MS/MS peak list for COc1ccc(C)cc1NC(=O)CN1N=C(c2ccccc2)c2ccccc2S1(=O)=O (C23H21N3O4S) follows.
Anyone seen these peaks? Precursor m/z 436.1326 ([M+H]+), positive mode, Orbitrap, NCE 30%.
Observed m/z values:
strong (>30%): 271.053 [C14H11N2O2S+] 207.091 [C14H11N2+] 150.091 [C9H12NO+]
medium (5-30%): 138.091 [C8H12NO+]
weak (<5%): 253.043 [C14H9N2OS+] 244.042 [C13H10NO2S+] 180.080 [C13H10N+]
